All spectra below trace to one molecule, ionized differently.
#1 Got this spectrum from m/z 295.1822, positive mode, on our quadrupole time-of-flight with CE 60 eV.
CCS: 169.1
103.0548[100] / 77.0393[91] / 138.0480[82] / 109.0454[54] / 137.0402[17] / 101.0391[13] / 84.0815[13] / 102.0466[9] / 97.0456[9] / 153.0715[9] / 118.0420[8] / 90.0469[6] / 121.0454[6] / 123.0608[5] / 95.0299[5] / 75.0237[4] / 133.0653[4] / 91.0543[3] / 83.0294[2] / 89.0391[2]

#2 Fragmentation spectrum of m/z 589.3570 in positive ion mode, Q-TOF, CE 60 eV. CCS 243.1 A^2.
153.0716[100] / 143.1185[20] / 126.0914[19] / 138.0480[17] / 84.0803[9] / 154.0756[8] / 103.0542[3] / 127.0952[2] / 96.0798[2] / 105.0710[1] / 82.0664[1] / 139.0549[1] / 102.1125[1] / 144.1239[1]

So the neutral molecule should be 294.1749 from 295.1822 as [M+H]+, 294.1749 from 589.3570 as [2M+H]+.
{"formula": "C16H23FN2O2", "fragments": "from the [M+H]+ precursor, 138.0480 C8H7FO+; 137.0402 C8H6FO+; 109.0454 C7H6F+; 103.0548 C8H7+; 101.0391 C8H5+", "smiles": "C(C)(=O)N1CCC(NC(C)c2cc(F)ccc2OC)CC1", "name": "1-(4-{[1-(5-fluoro-2-methoxyphenyl)ethyl]amino}piperidin-1-yl)ethan-1-one"}
